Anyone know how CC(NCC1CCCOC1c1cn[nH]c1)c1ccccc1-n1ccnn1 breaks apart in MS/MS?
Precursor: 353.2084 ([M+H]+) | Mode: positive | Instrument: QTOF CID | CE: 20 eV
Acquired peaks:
peakList <- data.frame(mz = c(201.114, 144.081, 218.093, 172.088, 353.209, 173.107, 246.125, 130.066, 275.149),
  intensity = c(1000, 285, 178, 148, 103, 84, 68, 35, 29),
  ann = c("C11H13N4+", "C10H10N+", NA, "C10H10N3+", "C19H25N6O+", "C11H13N2+", NA, "C9H8N+", NA))
CCS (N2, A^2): 180.8
